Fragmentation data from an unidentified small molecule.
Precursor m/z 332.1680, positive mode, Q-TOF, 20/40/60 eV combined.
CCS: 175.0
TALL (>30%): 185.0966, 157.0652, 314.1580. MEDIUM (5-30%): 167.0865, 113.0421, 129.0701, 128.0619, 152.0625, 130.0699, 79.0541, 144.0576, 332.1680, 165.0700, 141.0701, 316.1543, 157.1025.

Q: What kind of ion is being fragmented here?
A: [M+H]+
Q: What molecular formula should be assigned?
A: C19H25NO2S
Q: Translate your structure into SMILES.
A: O=C(NCC1(O)CCSCC1)C1CC12CCCc1ccccc12
